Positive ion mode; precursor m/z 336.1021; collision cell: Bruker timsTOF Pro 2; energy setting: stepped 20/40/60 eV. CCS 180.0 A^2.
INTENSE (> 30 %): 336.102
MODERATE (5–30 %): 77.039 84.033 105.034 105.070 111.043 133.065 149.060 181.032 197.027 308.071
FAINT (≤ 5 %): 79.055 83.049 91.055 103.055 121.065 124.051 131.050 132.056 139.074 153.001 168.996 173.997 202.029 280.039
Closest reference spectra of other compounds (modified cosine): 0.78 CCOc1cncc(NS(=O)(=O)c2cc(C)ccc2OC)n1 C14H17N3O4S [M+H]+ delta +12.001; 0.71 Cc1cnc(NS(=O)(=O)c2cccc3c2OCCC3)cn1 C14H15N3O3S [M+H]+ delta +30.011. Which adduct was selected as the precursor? [M+H]+. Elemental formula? C15H17N3O4S. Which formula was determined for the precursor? C15H18N3O4S+. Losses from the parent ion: C2H4 (ethylene) to 308.071. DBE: 9. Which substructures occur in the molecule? sulfonamide, benzene ring. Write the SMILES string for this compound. CCOc1cncc(NS(=O)(=O)c2cccc3c2OCCC3)n1.
